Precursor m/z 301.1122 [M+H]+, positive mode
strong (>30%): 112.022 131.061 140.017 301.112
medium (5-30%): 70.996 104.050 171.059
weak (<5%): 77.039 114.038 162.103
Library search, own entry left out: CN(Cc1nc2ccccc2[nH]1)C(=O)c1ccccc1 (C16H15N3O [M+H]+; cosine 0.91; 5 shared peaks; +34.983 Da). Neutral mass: 300.1045. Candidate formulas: C7H18ClFN8S (+0.5 ppm), C15H22ClO2P (+1.1 ppm), C15H16N4OS (+1.5 ppm), C17H17ClN2O (+6.6 ppm), C12H22F2O2S2 (+6.6 ppm); 41 CHNOPSFCl formulas within 10 ppm. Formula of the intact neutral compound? C15H16N4OS. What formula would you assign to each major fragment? 140.017 C6H6NOS+; 131.061 C8H7N2+; 112.022 C5H6NS+. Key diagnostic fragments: 77.039 = phenyl. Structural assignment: Cc1nc(C)c(C(=O)N(C)Cc2nc3ccccc3[nH]2)s1. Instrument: Bruker timsTOF Pro 2. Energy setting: 20/40/60 eV combined. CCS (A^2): 173.6.
